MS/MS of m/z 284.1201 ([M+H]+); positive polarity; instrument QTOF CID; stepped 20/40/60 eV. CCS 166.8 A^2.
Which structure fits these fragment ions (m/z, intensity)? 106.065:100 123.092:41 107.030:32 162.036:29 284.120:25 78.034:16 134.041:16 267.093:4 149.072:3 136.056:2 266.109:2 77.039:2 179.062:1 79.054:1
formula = C16H14FN3O
smiles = CC(NC(=O)c1cc2c(F)cccc2[nH]1)c1ccccn1
